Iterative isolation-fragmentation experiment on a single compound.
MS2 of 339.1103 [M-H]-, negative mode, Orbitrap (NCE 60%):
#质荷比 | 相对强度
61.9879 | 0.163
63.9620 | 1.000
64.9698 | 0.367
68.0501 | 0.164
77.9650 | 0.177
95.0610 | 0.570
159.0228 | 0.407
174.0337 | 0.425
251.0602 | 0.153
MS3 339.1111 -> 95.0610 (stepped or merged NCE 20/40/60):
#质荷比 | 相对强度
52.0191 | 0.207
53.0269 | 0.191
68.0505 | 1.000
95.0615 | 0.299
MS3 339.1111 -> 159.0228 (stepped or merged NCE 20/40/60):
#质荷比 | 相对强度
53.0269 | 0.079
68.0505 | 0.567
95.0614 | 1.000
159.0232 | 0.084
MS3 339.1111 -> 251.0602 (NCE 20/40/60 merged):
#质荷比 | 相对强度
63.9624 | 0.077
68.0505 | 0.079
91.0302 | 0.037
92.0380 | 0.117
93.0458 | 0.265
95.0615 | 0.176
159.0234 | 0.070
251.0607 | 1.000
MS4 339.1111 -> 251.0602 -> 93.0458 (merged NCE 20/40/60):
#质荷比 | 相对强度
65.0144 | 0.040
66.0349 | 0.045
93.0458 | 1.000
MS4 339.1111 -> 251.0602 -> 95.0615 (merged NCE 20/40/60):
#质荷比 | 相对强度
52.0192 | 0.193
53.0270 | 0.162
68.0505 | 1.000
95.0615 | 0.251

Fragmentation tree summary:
C12H18F3N4O2S- -(C7H11F3N2O2S)-> C5H7N2-
C12H18F3N4O2S- -(C7H11F3N2)-> C5H7N2O2S-
Molecular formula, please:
C12H19F3N4O2S
Deduced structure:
Cc1cnn(C)c1S(=O)(=O)NC1CCN(CC(F)(F)F)CC1
